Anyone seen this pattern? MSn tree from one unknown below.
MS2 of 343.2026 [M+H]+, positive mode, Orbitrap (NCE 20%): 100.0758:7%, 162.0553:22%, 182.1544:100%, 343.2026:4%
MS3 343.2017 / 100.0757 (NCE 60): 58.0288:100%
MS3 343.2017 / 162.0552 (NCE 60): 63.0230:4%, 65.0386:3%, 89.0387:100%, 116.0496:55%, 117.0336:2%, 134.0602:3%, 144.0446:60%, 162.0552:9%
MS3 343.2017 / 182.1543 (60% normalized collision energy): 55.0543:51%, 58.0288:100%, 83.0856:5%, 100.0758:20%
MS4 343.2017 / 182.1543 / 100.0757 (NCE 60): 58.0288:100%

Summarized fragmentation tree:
C20H27N2O3+, minus C15H17NO2 gives C5H10NO+
C20H27N2O3+, minus C11H19NO gives C9H8NO2+
C20H27N2O3+, minus C9H7NO2 gives C11H20NO+, minus C6H10 gives C5H10NO+
- Write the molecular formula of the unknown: C20H26N2O3
- Class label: Organoheterocyclic compounds > Quinolines and derivatives > Quinolones and derivatives
- Structure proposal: CN(C(=O)CCCOc1ccc2[nH]c(=O)ccc2c1)C1CCCCC1
- Name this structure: cilostamide
